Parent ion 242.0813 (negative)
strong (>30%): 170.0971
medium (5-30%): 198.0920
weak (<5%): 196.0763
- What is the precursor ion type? [M-H]-
- Monoisotopic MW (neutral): 243.0895
- Proposed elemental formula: C14H13NO3
- Formula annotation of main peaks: 198.0920 C13H12NO-; 170.0971 C12H12N-
- What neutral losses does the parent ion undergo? CO2 (carbon dioxide) to 198.0920
- In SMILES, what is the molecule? Cc1ccc(-n2cc(C(=O)O)ccc2=O)cc1C
- Instrument: Orbitrap ID-X
- CE: NCE 30%
